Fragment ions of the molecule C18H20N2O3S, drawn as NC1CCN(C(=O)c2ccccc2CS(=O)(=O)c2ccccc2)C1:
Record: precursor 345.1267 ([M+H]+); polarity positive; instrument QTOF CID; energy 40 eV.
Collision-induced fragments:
BEGIN PEAKS
MZ=97.0113; intensity=19; ion=C5H5S+
MZ=118.0424; intensity=5; ion=C8H6O+
MZ=125.0064; intensity=100; ion=C6H5OS+
MZ=157.0773; intensity=6; ion=C10H9N2+
MZ=177.0711; intensity=16
MZ=195.0815; intensity=46
MZ=203.1190; intensity=7; ion=C12H15N2O+
MZ=259.0435; intensity=8; ion=C14H11O3S+
END PEAKS
